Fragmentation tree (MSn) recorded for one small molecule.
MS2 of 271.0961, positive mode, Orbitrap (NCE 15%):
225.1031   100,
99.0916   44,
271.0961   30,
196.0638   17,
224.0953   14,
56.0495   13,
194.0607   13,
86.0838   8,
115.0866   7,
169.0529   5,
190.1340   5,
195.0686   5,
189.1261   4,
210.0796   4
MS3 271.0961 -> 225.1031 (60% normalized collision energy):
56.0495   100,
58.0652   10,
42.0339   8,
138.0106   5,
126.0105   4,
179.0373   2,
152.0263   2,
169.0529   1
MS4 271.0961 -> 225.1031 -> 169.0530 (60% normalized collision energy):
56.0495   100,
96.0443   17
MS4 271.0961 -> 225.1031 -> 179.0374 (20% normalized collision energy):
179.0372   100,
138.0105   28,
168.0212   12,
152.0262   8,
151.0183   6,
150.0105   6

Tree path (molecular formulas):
C11H16ClN4O2+ -(NO2)-> C11H16ClN3+ -(C3H6N)-> C8H10ClN2+
C11H16ClN4O2+ -(NO2)-> C11H16ClN3+ -(C2H8N)-> C9H8ClN2+
ADDUCT	[M+H]+
FORMULA	C11H15ClN4O2
CLASS	Halopyridines
NAME	Nitenpyram
SMILES	CCN(Cc1ccc(Cl)nc1)C(=C[N+](=O)[O-])NC
